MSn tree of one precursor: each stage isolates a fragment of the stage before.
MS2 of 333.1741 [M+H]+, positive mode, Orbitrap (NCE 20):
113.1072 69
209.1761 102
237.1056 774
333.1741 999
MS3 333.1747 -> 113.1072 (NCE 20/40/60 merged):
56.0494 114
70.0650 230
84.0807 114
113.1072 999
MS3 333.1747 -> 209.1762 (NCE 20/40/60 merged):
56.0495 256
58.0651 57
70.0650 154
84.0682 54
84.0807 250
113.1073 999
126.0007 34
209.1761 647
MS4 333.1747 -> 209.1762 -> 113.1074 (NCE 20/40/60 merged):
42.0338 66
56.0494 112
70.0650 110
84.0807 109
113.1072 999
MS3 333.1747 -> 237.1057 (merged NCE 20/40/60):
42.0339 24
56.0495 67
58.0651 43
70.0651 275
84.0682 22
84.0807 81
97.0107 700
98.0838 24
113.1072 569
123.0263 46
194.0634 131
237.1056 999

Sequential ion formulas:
C17H25N4OS+ -(C11H12N2OS)-> C6H13N2+
C17H25N4OS+ -(C6H4OS)-> C11H21N4+ -(C5H8N2)-> C6H13N2+
C17H25N4OS+ -(C5H8N2)-> C12H17N2OS+
Q: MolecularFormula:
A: C17H24N4OS
Q: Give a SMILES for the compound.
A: Cc1cc(C)n(CCN2CCN(C(=O)Cc3cccs3)CC2)n1
